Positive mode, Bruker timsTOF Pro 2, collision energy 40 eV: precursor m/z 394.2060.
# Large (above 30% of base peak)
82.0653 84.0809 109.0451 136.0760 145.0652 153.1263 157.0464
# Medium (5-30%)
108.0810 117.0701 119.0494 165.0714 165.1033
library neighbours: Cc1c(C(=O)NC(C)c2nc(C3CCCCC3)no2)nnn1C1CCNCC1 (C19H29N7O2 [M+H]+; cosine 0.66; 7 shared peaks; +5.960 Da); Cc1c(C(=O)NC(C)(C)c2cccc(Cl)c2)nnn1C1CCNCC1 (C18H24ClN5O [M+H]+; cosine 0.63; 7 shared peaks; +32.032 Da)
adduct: [M+H]+
formula: C19H25F2N5O2
name: N-{1-[2-(difluoromethoxy)phenyl]propyl}-5-methyl-1-(piperidin-4-yl)-1H-1,2,3-triazole-4-carboxamide
smiles: CCC(NC(=O)c1nnn(C2CCNCC2)c1C)c1ccccc1OC(F)F
